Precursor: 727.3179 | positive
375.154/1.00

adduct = [2M+Na]+
formula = C18H20N6O2
instrument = Bruker timsTOF Pro 2
collision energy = 40 eV
ccs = 263.8
